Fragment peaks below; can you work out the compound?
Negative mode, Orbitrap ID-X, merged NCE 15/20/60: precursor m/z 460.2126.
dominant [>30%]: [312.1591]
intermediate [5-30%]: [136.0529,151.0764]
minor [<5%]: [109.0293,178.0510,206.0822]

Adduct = [M-H]-
Formula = C28H31NO5
Smiles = COc1cc(C(=O)N(CCCc2ccccc2)Cc2ccc(CC(=O)O)cc2)cc(OC)c1C
